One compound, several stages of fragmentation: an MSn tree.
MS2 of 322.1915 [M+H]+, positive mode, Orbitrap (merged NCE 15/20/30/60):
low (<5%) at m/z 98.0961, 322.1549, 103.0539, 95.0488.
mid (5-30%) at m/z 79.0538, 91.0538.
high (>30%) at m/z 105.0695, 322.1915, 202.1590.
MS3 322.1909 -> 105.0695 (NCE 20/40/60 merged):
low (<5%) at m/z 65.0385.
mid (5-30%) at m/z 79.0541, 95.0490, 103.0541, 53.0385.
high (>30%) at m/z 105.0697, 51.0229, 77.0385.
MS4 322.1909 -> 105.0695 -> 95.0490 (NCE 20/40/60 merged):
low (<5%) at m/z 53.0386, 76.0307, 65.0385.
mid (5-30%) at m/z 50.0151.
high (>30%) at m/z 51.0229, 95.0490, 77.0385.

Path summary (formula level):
C20H24N3O+ -(C12H15N3O)-> C8H9+
Proposed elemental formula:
C20H23N3O
Enter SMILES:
Cc1ccccc1CN1CCCC(COc2cc(C#N)ccn2)C1
